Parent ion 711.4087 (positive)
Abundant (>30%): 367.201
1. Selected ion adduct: [2M+Na]+
2. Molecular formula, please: C20H28N2O3
3. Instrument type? Bruker timsTOF Pro 2
4. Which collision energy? 40 eV
5. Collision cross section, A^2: 270.7
